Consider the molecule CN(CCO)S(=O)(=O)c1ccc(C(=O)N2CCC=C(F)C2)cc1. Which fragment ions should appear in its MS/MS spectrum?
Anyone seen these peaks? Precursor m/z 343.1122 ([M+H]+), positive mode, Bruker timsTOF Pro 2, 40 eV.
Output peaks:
Ion m/z | Relative
--- | ---
104.0244 | 6
117.0589 | 6
121.0310 | 5
127.0560 | 4
129.0708 | 8
130.0663 | 4
135.0480 | 9
148.0566 | 12
155.0763 | 5
156.0833 | 17
161.0641 | 49
174.0754 | 5
176.0875 | 100
178.0695 | 4
178.0883 | 9
184.9912 | 41
204.0823 | 9
205.0910 | 6
206.0937 | 4
286.0551 | 9
CCS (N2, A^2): 181.5
